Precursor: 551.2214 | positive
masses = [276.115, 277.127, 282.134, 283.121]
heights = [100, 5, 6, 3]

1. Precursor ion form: [2M+H]+
2. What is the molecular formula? C14H14FN3O2
3. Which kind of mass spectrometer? Bruker timsTOF Pro 2
4. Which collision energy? 20 eV
